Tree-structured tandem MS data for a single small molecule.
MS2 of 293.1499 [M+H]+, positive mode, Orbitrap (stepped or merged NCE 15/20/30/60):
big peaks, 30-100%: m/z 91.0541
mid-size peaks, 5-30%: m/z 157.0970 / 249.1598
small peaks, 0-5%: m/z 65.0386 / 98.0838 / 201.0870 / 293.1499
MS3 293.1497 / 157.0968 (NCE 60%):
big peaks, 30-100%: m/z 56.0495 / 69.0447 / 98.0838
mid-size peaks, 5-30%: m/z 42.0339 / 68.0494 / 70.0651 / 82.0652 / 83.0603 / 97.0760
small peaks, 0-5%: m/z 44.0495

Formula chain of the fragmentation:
C15H21N2O4+, minus C8H8O2 gives C7H13N2O2+
Question: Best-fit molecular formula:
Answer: C15H20N2O4
Question: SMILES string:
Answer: O=C(O)CN1CCCN(C(=O)OCc2ccccc2)CC1
